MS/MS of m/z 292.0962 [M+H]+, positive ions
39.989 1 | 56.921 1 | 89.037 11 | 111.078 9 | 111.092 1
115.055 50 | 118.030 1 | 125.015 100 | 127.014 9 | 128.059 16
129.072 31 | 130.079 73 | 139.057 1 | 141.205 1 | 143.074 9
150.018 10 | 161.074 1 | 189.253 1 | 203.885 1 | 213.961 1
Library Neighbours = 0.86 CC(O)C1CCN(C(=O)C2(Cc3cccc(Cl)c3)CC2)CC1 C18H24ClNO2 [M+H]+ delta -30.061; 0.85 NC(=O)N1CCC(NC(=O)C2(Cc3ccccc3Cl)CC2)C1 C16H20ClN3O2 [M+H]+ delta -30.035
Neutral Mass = 291.0887
Formula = C13H14ClN5O
Fragments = 143.074 C10H9N+, 130.079 C10H10+, 129.072 C10H9+, 128.059 C3H6N5O+, 125.015 C7H6Cl+, 115.055 C9H7+
Smiles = O=C(Cn1cnnn1)N1CC(Cc2ccccc2Cl)C1
Instrument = Bruker timsTOF Pro 2
Collision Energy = 40 eV
Ccs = 261.6
